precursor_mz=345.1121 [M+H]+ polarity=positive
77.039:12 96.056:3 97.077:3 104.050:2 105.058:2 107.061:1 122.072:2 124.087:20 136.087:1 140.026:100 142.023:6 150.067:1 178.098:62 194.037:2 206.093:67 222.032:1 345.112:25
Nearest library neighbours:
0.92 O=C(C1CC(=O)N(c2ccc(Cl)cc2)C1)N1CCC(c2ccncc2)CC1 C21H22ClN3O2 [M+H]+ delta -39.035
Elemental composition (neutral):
C17H17ClN4O2
Which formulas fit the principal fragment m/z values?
206.093 C10H12N3O2+, 178.098 C9H12N3O+, 140.026 C7H7ClN+
How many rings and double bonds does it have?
11
Detected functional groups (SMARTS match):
amide, lactam, benzene ring, pyrazole, aryl chloride
Structure, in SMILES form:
O=C1CC(C(=O)N2CCCc3n[nH]cc32)CN1c1ccccc1Cl
Which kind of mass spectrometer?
Bruker timsTOF Pro 2
Energy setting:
20/40/60 eV combined
Collision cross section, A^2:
181.7
